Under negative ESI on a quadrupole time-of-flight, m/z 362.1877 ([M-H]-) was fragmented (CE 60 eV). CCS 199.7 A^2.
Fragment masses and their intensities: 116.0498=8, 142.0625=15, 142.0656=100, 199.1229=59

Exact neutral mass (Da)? 363.1947
Possible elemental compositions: C22H25N3O2 (+0.8 ppm), C14H29N5O4S (+2.6 ppm), C20H30NO3P (-3.7 ppm), C11H27F2N5O6 (+5.6 ppm), C19H29N3O2S (-8.5 ppm); 42 CHNOPSFCl formulas within 10 ppm
Neutral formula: C22H25N3O2
Formula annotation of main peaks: 199.1229 C13H15N2-; 142.0656 C10H8N-; 116.0498 C8H6N-
Deduced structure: CCOc1nc(C)ccc1C(=O)N1CCC(c2c[nH]c3ccccc23)CC1
